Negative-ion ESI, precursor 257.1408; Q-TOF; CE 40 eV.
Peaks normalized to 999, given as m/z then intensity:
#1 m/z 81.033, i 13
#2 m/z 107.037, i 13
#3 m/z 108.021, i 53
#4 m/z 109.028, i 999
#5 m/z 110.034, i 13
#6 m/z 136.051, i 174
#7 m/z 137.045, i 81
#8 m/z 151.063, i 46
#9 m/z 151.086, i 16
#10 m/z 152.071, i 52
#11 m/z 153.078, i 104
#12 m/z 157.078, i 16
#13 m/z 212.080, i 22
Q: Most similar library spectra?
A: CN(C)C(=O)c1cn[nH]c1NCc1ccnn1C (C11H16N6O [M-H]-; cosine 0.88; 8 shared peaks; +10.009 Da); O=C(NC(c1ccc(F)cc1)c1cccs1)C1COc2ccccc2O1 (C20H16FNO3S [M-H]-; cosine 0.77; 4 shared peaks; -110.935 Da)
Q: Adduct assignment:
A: [M-H]-
Q: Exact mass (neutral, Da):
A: 258.1481
Q: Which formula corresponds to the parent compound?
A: C14H18N4O
Q: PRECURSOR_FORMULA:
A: C14H17N4O-
Q: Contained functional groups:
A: amide, benzene ring, pyrazole
Q: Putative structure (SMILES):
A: Cc1ccccc1CNc1[nH]ncc1C(=O)N(C)C
